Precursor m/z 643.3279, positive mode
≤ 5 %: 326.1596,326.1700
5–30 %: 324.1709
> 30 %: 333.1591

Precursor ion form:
[2M+Na]+
State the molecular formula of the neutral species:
C16H23FN2O3
Formula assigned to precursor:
C32H46F2N4NaO6+
MS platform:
Bruker timsTOF Pro 2
Collision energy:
20 eV
CCS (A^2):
241.5
